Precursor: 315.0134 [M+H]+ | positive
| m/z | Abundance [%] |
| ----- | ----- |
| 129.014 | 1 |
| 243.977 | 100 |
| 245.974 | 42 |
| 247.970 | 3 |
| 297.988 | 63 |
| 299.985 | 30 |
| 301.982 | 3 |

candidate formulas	C11H11ClN4OS2 (-0.5 ppm), C10H3N8O3P (-1.4 ppm), C10H15ClO5S2 (+3.8 ppm), C7H10F4O7S (-7.0 ppm), C9H8ClN6O3P (-7.3 ppm); 89 CHNOPSFCl formulas within 10 ppm
formula	C11H11ClN4OS2
rdbe	8
smiles	NC(=O)CCSc1nnc(Nc2ccccc2Cl)s1
instrument	Bruker timsTOF Pro 2
collision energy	20 eV
ccs	165.0
